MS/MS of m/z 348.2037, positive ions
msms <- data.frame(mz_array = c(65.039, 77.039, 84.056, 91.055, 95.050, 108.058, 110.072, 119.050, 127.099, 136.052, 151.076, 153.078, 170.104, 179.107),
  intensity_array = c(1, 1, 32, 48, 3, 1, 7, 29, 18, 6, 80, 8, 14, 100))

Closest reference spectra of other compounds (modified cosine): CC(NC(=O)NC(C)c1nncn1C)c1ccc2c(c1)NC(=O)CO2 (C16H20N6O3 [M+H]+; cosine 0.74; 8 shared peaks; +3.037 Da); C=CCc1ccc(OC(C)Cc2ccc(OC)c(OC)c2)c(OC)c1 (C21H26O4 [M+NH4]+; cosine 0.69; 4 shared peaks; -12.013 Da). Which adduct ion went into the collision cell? [M+H]+. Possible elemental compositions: C12H28F3N5OS (-0.7 ppm), C17H25N5O3 (+2.0 ppm), C14H29ClF3N3O (+3.7 ppm), C13H29F3N3O2P (+4.2 ppm), C11H26N9O2P (+4.9 ppm); 24 CHNOPSFCl formulas within 10 ppm. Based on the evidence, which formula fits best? C17H25N5O3. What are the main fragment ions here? 179.107 C11H15O2+; 151.076 C9H11O2+; 91.055 C7H7+. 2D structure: CCOc1ccc(C(C)NC(=O)NC(C)c2nncn2C)cc1OC. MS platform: Bruker timsTOF Pro 2. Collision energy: 20/40/60 eV combined. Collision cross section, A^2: 179.0.
